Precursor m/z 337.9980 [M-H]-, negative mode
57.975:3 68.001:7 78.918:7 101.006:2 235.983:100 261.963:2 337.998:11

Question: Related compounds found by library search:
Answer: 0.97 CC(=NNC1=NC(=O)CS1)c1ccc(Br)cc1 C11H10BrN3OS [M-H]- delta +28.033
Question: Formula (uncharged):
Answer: C13H14BrN3OS
Question: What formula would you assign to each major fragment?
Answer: 235.983 C9H7BrN3-; 78.918 Br-; 68.001 C2N2O-
Question: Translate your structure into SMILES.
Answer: CCC1SC(NN=C(C)c2ccc(Br)cc2)=NC1=O
Question: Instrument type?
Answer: Orbitrap ID-X
Question: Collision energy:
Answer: 45% (normalized)
